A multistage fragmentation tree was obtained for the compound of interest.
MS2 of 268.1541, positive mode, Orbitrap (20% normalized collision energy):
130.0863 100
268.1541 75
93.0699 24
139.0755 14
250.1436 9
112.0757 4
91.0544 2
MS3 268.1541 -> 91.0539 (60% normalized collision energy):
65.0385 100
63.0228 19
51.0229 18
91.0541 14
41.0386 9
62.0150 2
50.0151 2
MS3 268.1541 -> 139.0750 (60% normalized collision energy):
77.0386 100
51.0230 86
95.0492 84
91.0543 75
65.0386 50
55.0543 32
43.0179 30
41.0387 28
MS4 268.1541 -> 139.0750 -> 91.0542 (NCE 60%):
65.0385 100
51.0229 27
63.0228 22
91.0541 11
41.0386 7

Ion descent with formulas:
C14H22NO4+ -(C7H15NO4)-> C7H7+
C14H22NO4+ -(C6H11NO2)-> C8H11O2+ -(CH4O2)-> C7H7+
{"adduct": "[M+H]+", "formula": "C14H21NO4", "smiles": "O=C(O)C1CCCN(C(=O)C2CC23CCOCC3)C1"}
